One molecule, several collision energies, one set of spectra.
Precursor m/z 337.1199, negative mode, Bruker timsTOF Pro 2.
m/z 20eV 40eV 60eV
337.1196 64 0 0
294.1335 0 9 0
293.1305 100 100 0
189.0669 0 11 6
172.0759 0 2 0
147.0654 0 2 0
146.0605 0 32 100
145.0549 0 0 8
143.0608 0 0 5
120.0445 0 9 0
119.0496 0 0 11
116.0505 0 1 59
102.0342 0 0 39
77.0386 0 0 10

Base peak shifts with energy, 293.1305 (C18H17N2O2-) first, then 146.0605 (C9H8NO-) at the top of the ramp.
adduct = [M-H]-
fragments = 293.1305 C18H17N2O2-, 189.0669 C10H9N2O2-, 146.0605 C9H8NO-, 116.0505 C8H6N-, 102.0342 C7H4N-
formula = C19H18N2O4
smiles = O=C1CC(c2ccccc2)N(C(=O)c2ccc(C(=O)O)cc2)CCN1
